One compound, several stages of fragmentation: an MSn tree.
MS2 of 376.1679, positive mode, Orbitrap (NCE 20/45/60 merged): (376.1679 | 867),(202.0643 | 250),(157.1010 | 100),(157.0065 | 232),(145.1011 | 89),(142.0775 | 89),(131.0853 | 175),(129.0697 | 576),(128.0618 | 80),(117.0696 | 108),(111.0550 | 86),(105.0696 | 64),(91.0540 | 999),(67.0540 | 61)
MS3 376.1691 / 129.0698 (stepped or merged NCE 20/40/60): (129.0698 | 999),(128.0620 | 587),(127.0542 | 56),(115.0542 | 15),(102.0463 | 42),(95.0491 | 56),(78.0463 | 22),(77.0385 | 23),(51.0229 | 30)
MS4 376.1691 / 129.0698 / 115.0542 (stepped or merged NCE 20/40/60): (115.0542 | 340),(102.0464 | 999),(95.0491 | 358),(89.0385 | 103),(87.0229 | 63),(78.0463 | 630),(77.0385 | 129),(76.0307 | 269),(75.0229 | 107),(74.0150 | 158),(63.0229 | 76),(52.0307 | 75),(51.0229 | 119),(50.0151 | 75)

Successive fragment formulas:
C19H26N3O3S+, minus C9H17N3O3S gives C10H9+, minus CH2 gives C9H7+
- What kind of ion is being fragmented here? [M+H]+
- Formula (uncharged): C19H25N3O3S
- Name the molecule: N,N-dimethyl-6-{[(4-phenyloxan-4-yl)methyl]amino}pyridine-3-sulfonamide
- Putative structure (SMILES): CN(C)S(=O)(=O)c1ccc(NCC2(c3ccccc3)CCOCC2)nc1
